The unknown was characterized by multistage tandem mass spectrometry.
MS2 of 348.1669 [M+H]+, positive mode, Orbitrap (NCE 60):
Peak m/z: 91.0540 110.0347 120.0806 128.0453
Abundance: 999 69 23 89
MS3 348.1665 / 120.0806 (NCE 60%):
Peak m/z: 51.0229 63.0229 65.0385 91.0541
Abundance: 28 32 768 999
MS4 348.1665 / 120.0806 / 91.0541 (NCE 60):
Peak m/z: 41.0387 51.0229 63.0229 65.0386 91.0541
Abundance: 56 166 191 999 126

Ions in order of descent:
C16H22N5O4+, minus C8H12N4O4 gives C8H10N+, minus CH3N gives C7H7+
FORMULA: C16H21N5O4
SMILES: NC(=O)c1ncn(C2OC(CNCc3ccccc3)C(O)C2O)c1N
